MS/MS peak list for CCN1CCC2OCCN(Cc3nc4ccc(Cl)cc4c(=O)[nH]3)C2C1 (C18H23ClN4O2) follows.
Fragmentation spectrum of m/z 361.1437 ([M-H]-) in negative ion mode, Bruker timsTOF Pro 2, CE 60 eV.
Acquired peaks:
{(156.034, 4) (191.002, 4) [C9H4ClN2O-] (192.010, 100) (218.012, 12) [C10H5ClN3O-] (220.027, 6) [C10H7ClN3O-]}
CCS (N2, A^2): 187.5
